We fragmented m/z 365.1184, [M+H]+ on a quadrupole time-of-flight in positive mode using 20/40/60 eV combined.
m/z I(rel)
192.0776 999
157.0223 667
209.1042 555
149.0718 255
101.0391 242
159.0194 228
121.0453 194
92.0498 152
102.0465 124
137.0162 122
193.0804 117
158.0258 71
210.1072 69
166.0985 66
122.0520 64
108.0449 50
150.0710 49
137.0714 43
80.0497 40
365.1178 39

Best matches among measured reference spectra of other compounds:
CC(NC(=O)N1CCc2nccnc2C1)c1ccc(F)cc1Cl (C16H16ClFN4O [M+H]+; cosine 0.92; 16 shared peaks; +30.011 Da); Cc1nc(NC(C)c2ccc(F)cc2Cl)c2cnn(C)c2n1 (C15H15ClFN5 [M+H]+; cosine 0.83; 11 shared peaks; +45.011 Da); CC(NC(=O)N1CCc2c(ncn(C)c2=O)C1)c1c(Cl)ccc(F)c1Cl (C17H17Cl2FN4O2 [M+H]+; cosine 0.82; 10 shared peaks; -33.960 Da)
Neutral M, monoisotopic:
364.1102
Formula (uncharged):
C17H18ClFN4O2
Main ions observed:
209.1042 C9H13N4O2+; 192.0776 C9H10N3O2+; 157.0223 C8H7ClF+; 150.0710 C9H9FN+; 137.0714 C7H9N2O+; 121.0453 C8H6F+; 108.0449 C6H6NO+; 101.0391 C8H5+
Annotated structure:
CC(NC(=O)N1CCc2c(ncn(C)c2=O)C1)c1ccc(F)cc1Cl
